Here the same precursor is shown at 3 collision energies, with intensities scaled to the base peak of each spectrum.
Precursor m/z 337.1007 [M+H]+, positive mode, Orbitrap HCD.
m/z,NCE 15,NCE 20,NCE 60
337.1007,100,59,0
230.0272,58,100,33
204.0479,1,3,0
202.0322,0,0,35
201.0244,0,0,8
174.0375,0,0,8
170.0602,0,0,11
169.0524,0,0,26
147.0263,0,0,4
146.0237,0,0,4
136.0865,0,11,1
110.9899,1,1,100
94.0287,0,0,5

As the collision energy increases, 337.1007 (C19H17N2O2S+) gives way to 110.9899 (C5H3OS+) as the dominant ion.
Which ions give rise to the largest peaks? 230.0272 C12H8NO2S+, 202.0322 C11H8NOS+, 110.9899 C5H3OS+. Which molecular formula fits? C19H16N2O2S. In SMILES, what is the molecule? Cc1cccc(NC(=O)c2cccc(NC(=O)c3cccs3)c2)c1.
